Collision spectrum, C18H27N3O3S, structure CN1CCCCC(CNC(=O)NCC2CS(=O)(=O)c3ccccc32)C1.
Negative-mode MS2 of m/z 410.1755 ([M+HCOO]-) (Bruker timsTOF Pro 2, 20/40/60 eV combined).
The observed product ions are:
103.055 (rel. 8)
132.082 (rel. 24)
138.067 (rel. 3)
158.060 (rel. 2)
159.062 (rel. 2)
167.017 (rel. 8)
179.017 (rel. 97)
184.146 (rel. 12)
196.046 (rel. 3)
300.211 (rel. 6)
364.171 (rel. 100)
410.176 (rel. 43)
